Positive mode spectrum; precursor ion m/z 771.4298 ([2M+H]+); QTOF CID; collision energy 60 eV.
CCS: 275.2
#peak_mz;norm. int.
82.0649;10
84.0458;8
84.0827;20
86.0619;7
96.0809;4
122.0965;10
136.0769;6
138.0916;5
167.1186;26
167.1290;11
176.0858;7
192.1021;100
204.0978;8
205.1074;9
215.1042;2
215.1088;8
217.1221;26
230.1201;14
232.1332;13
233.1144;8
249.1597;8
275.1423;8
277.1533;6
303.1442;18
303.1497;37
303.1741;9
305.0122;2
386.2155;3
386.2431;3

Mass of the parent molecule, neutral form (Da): 385.2114
So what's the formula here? C20H27N5O3
Determine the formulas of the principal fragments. 303.1442 C15H19N4O3+, 192.1021 C11H14NO2+, 167.1290 C8H15N4+, 122.0965 C8H12N+, 84.0827 C5H10N+
Any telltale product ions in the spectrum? 84.0827 = tetrahydropyridinium (piperidine type)
Structure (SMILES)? COc1cc2c(cc1OC)CN(C(=O)c1nnn(C3CCNCC3)c1C)CC2
State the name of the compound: 6,7-dimethoxy-2-[5-methyl-1-(piperidin-4-yl)-1H-1,2,3-triazole-4-carbonyl]-1,2,3,4-tetrahydroisoquinoline
